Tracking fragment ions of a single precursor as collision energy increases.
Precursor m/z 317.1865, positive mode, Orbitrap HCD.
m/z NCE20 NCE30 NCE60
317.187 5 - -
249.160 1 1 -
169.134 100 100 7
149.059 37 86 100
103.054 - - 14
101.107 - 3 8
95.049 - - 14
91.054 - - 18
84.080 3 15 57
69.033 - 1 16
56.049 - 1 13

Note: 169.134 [C9H17N2O+] is the top peak at low CE, replaced by 149.059 [C9H9O2+] once the energy is high.
ADDUCT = [M+H]+
FORMULA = C18H24N2O3
SMILES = CCc1ccc(O)c(C(=O)N2CCC(NC(=O)C3CC3)CC2)c1
NAME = N-[1-(5-ethyl-2-hydroxybenzoyl)piperidin-4-yl]cyclopropanecarboxamide
